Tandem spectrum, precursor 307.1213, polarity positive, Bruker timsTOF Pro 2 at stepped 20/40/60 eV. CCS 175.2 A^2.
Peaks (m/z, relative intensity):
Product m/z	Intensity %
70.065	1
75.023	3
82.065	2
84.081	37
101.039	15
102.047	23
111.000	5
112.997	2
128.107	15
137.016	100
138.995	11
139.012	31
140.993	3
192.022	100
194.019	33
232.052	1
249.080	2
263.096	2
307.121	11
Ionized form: [M+H]+. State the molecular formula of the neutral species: C16H19ClN2O2. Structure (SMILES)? OCCCN(Cc1ncc(-c2ccc(Cl)cc2)o1)C1CC1.
